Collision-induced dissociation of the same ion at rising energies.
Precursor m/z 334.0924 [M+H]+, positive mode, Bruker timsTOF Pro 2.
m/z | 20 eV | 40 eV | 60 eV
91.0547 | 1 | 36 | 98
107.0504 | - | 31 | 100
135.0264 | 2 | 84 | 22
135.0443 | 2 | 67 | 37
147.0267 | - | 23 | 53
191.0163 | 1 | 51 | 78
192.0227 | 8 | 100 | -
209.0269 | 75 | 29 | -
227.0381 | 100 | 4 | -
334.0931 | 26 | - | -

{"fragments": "227.0381 C10H11O4S+, 209.0269 C10H9O3S+, 191.0163 C10H7O2S+, 147.0267 C9H7S+, 135.0264 C8H7S+, 91.0547 C7H7+", "formula": "C14H17F2NO4S", "smiles": "CC(C)c1ccc(C(=O)O)cc1S(=O)(=O)N1CC(F)C(F)C1"}
